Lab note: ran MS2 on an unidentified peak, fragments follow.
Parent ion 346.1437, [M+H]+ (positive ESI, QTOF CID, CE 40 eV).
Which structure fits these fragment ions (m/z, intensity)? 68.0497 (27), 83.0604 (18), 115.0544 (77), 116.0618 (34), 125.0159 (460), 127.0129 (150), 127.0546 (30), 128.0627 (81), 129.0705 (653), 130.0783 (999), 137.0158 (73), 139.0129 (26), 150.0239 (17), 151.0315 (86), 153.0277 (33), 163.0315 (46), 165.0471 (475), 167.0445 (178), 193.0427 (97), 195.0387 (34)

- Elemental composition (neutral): C17H20ClN5O
- How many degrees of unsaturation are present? 10
- Detected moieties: amide; primary amine; benzene ring; pyrrolidine; aryl chloride
- Inferred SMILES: NC1CN(C(=O)C2(Cc3ccccc3Cl)CC2)CC1n1ccnn1
